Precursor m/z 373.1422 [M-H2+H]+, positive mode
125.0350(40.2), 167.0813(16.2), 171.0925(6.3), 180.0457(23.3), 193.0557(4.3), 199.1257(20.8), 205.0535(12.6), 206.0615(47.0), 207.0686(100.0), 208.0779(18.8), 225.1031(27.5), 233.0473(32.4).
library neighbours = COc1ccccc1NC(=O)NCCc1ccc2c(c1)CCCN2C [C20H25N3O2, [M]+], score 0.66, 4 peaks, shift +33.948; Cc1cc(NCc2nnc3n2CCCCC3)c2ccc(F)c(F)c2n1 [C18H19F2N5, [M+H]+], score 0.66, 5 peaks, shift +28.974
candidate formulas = C19H23ClN4O2 (-1.0 ppm), C14H26ClF3N4S (-3.5 ppm), C15H29F2O4PS (+3.6 ppm), C18H28Cl2N2O2 (-5.9 ppm); 102 CHNOPSFCl formulas within 10 ppm
formula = C19H23ClN4O2
precursor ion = C19H22ClN4O2+
fragments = 233.0473 C12H10ClN2O+, 225.1031 C14H13N2O+, 207.0686 C11H12ClN2+, 180.0457 C12H6NO+, 125.0350 C5H5N2O2+
groups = amide; aniline nitrogen; benzene ring; aryl chloride
smiles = CC(C)c1noc(CCC(=O)N2CCN(C3CC3)c3ccc(Cl)cc32)n1
instrument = Bruker timsTOF Pro 2
collision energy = 40 eV
ccs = 182.4
